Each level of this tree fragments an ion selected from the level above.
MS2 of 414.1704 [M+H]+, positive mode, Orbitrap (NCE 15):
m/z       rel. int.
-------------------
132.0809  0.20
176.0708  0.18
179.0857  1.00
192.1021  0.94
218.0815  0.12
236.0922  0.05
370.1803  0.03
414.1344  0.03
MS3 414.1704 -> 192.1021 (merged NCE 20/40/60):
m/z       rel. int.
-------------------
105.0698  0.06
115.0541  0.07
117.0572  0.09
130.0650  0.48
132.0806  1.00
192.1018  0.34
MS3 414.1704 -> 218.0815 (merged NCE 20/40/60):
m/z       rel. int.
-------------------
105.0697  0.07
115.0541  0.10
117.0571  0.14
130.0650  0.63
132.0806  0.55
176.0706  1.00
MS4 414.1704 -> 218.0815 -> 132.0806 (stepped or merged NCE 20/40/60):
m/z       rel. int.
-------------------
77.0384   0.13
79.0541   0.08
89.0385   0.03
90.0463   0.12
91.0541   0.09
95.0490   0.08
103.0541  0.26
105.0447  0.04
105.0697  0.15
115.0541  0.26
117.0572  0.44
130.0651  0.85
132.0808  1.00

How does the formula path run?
C26H24NO4+ -(C15H10O2)-> C11H14NO2+
C26H24NO4+ -(C14H12O)-> C12H12NO3+ -(C3H2O3)-> C9H10N+
1. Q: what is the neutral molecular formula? C26H23NO4
2. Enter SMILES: O=C(O)CC1Cc2ccccc2CN1C(=O)OCC1c2ccccc2-c2ccccc21
